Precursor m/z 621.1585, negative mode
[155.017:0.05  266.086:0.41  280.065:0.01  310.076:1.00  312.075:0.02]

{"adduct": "[2M-H]-", "neutral_mass": "311.0827", "formula": "C14H17NO5S", "precursor_ion": "C28H33N2O10S2-", "fragments": "310.076 C14H16NO5S-, 266.086 C13H16NO3S-, 155.017 C7H7O2S-", "groups": "carboxylic acid; amide; sulfone; benzene ring; pyrrolidine", "smiles": "CC1(C(=O)O)CCN(C(=O)c2ccc(S(C)(=O)=O)cc2)C1", "instrument": "Bruker timsTOF Pro 2", "collision_energy": "40 eV", "ccs": "234.9"}
